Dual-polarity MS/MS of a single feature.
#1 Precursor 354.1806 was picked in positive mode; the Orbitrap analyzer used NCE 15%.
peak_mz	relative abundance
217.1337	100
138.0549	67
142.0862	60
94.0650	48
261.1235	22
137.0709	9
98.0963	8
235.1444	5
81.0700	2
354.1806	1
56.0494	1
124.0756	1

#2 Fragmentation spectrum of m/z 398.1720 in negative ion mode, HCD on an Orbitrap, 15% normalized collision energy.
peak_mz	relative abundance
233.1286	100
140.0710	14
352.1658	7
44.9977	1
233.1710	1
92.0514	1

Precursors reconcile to 353.1733 from 354.1806 as [M+H]+; 353.1738 from 398.1720 as [M+HCOO]-.
1. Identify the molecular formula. C20H23N3O3
2. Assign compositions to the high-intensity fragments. from the [M+HCOO]- precursor, 352.1658 C20H22N3O3-, 233.1286 C13H17N2O2-, 140.0710 C7H10NO2-
3. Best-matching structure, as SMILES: O=C(Nc1ccccc1)NC1CCCC(OC(=O)Nc2ccccc2)C1
